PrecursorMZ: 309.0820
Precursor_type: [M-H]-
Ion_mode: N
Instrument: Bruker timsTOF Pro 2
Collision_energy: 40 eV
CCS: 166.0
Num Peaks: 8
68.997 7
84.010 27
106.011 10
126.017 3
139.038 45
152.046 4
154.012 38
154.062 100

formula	C10H13F3N4O4
name	methyl 1-methyl-5-{[(3,3,3-trifluoro-2-hydroxypropyl)carbamoyl]amino}-1H-pyrazole-3-carboxylate
smiles	COC(=O)c1cc(NC(=O)NCC(O)C(F)(F)F)n(C)n1
